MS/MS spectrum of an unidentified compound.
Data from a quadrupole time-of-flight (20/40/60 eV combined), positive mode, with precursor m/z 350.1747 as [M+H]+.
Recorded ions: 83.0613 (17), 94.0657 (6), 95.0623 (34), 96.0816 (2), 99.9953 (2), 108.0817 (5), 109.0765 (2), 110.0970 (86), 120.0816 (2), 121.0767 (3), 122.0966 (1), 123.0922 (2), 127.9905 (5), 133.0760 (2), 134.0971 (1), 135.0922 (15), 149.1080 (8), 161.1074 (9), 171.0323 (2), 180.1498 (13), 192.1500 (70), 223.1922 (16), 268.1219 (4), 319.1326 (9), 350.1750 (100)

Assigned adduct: [M+H]+. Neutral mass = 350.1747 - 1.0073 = 349.1674 Da.
Taking C17H24ClN5O from the 47 candidates at 10 ppm (+1.4 ppm error, RDBE 8).
Main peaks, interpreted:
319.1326 C16H20ClN4O+, loss of methylamine (CH5N)
223.1922 C12H23N4+, loss of C5H2ClNO
192.1500 C11H18N3+, loss of C6H7ClN2O
180.1498 C10H18N3+, loss of C7H7ClN2O
161.1074 C10H13N2+, loss of C7H12ClN3O
135.0922 C8H11N2+, loss of C9H14ClN3O
110.0970 C7H12N+, loss of C10H13ClN4O
95.0623 C5H7N2+, loss of C12H18ClN3O
83.0613 C4H7N2+, loss of C13H18ClN3O
The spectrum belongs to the C17H24ClN5O compound CN(CC1CCCN(C)C1c1cncn1C)C(=O)c1cc(Cl)c[nH]1.
